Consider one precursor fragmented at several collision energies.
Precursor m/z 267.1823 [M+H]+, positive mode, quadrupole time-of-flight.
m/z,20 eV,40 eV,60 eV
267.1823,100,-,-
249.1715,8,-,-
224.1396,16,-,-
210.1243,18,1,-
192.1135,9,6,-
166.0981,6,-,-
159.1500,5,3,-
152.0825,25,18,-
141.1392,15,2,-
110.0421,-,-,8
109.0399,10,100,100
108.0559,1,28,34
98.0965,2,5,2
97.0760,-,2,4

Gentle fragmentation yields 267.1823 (C13H23N4O2+) as the main ion, while stronger fragmentation makes 109.0399 (C5H5N2O+) the main ion.
FRAGMENTS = 224.1396 C11H18N3O2+, 210.1243 C10H16N3O2+, 152.0825 C7H10N3O+, 141.1392 C8H17N2+, 109.0399 C5H5N2O+, 108.0559 C5H6N3+
FORMULA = C13H22N4O2
SMILES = Cc1cc(C(=O)N2CCN(CC(C)O)CC2C)[nH]n1
